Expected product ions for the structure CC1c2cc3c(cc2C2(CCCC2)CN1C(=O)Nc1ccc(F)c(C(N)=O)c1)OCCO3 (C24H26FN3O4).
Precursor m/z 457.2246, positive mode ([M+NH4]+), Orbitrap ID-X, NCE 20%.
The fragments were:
(44.049 4)
(163.075 13)
(217.122 5)
(224.083 4)
(243.137 10)
(260.164 27)
(278.130 6)
(440.198 100)
